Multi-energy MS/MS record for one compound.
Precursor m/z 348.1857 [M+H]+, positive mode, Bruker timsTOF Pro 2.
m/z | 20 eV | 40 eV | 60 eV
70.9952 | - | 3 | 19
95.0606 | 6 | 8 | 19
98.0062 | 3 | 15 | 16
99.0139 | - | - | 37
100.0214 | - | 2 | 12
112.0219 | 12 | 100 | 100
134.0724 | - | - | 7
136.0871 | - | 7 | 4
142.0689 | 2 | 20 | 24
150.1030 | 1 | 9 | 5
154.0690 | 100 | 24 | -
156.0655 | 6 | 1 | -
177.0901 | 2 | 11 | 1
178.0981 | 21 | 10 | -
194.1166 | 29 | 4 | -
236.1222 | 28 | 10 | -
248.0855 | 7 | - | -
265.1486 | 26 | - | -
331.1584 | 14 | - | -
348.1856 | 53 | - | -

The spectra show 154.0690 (C8H12NS+) as the strongest signal at low energy, with 112.0219 (C5H6NS+) taking its place at high energy.
- Product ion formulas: 331.1584 C17H23N4OS+, 236.1222 C12H18N3S+, 194.1166 C9H14N4O+, 178.0981 C9H12N3O+, 177.0901 C9H11N3O+, 154.0690 C8H12NS+, 142.0689 C7H12NS+, 112.0219 C5H6NS+
- Based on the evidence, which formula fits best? C17H25N5OS
- Which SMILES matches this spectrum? CC(C)Cc1ncc(CNC2CCC(=O)NC2c2cnn(C)c2)s1
